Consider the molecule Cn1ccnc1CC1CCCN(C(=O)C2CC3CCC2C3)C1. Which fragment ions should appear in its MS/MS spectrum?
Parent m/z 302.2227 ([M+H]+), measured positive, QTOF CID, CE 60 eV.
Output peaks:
ABUNDANT, above 30% of base peak: 180.150 [C10H18N3+]	95.086 [C7H11+]
LESS ABUNDANT, 5-30%: 163.124 [C10H15N2+]	121.076 [C7H9N2+]	96.068 [C5H8N2+]	95.060 [C5H7N2+]	93.070 [C7H9+]	67.054 [C5H7+]
